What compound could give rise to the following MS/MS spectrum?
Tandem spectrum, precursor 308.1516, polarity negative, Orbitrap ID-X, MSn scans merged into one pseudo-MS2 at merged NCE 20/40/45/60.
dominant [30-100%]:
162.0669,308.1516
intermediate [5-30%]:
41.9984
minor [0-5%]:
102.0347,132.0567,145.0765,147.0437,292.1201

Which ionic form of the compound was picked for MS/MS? [M-H]-. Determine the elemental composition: C17H19N5O. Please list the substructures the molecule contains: amide; aniline nitrogen; nitrile; benzene ring; pyrazole. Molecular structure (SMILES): Cc1c(NC(=O)c2cc(C#N)cc(N(C)C)c2)n[nH]c1C1CC1.
